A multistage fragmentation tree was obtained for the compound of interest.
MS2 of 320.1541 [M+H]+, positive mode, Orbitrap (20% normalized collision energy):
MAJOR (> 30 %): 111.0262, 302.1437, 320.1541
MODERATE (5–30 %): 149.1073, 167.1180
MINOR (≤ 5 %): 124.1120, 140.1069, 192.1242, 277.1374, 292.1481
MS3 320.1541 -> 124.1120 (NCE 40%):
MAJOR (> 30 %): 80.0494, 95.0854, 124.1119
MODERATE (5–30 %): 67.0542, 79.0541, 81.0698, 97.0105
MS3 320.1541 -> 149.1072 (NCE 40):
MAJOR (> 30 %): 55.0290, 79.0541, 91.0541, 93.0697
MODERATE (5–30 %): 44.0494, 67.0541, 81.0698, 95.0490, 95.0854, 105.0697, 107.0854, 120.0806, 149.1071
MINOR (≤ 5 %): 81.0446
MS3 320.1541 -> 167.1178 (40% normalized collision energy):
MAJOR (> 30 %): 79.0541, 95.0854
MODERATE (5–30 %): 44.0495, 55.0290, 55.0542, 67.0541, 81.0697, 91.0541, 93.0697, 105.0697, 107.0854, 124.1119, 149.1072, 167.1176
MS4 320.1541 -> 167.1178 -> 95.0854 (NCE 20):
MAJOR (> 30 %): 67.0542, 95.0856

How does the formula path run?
C15H22N5OS+ -(C7H8N4OS)-> C8H14N+
formula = C15H21N5OS
smiles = OC1CCC2CN(c3nnnn3CCc3cccs3)CC2C1
